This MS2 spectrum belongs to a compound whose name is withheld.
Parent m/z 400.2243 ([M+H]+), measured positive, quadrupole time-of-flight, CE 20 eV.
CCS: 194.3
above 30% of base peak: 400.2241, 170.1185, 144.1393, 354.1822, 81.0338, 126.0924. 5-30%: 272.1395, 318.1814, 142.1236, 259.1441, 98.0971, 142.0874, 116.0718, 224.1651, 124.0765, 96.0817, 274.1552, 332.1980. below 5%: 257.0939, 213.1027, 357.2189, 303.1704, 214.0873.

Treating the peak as [M+H]+ leaves a neutral of 400.2243 - 1.0073 = 399.2170 Da.
Got 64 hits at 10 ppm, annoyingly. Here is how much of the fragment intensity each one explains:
C22H29N3O4 +3.0 ppm, 100%
C17H30ClN7O2 +5.2 ppm, 99%
C16H30N7O3P +5.6 ppm, 99%
Tie-break: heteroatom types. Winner C22H29N3O4 (+3.0 ppm, RDBE 10); runner-up C17H30ClN7O2 needs more element kinds.
Annotated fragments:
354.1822 C20H24N3O3+, loss of ethanol (C2H6O)
170.1185 C9H16NO2+, loss of C13H14N2O2
144.1393 C8H18NO+, loss of C14H12N2O3
126.0924 C7H12NO+, loss of C15H18N2O3
81.0338 C5H5O+, loss of C17H25N3O3
Which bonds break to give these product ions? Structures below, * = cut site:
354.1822 *CC1CCCN(C(=O)NCc2cccc(C(=O)NCc3ccco3)c2)C1
170.1185 *C(=O)N1CCCC(COCC)C1
144.1393 *N1CCCC(COCC)C1
81.0338 *Cc1ccco1
Answer: 3-(ethoxymethyl)-N-[(3-{[(furan-2-yl)methyl]carbamoyl}phenyl)methyl]piperidine-1-carboxamide; C22H29N3O4; CCOCC1CCCN(C(=O)NCc2cccc(C(=O)NCc3ccco3)c2)C1
Stereochemistry: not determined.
